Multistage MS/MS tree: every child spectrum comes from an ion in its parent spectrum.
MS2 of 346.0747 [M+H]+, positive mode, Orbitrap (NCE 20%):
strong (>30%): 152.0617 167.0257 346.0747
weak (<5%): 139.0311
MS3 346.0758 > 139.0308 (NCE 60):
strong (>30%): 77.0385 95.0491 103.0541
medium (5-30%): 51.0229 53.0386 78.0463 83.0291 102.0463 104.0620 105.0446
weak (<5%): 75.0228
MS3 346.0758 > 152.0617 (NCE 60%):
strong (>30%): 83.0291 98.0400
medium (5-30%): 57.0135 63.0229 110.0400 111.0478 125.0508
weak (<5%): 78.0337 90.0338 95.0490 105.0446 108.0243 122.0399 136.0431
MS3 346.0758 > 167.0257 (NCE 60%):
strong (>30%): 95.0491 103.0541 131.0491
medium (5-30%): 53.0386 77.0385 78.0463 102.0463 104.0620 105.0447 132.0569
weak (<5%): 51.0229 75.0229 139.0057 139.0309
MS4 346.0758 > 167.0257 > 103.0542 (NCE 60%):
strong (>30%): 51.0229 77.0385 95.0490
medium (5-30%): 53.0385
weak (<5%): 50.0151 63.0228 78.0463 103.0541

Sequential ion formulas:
C17H14ClFN3O2+ -(C9H6FN3O2)-> C8H8Cl+
C17H14ClFN3O2+ -(C10H7ClO2)-> C7H7FN3+
C17H14ClFN3O2+ -(C8H6FN3O)-> C9H8ClO+ -(CHClO)-> C8H7+
formula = C17H13ClFN3O2
smiles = O=C(Nc1n[nH]c2ccc(F)cc12)C1CCOc2ccc(Cl)cc21
